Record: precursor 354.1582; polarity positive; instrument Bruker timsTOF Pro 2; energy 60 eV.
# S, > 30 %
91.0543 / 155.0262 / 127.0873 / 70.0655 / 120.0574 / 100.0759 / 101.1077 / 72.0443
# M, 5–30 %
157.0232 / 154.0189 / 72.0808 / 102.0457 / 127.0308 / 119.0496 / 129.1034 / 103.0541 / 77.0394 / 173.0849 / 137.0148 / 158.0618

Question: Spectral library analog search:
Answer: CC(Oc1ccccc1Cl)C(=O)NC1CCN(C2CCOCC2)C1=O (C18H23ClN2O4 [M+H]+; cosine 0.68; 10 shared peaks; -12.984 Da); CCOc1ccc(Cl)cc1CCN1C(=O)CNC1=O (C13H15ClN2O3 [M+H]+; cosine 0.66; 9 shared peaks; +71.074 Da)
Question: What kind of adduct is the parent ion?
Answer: [M+H]+
Question: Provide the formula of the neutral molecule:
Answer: C17H24ClN3O3
Question: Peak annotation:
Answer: 155.0262 C8H8ClO+; 127.0873 C6H11N2O+; 101.1077 C5H13N2+; 100.0759 C5H10NO+; 91.0543 C7H7+; 72.0808 C4H10N+; 72.0443 C3H6NO+; 70.0655 C4H8N+
Question: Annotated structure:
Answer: C1CN(C)C(=O)CN(C(=O)NCCc2cc(Cl)ccc2OCC)C1
